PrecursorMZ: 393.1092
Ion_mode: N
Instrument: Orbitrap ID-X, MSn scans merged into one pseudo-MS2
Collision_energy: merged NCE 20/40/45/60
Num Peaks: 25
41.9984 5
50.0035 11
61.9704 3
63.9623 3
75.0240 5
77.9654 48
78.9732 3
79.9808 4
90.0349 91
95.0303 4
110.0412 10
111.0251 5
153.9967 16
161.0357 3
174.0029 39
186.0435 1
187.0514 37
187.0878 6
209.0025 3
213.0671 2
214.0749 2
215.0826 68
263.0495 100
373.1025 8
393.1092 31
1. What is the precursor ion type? [M-H]-
2. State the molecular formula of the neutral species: C19H20F2N2O3S
3. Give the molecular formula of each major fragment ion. 263.0495 C12H11N2O3S-, 90.0349 C6H4N-, 77.9654 NO2S-
4. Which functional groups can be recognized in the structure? amide, sulfonamide, benzene ring, piperidine, aryl fluoride
5. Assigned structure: NS(=O)(=O)c1cc(C(=O)N2CCCCC2Cc2ccc(F)cc2)ccc1F
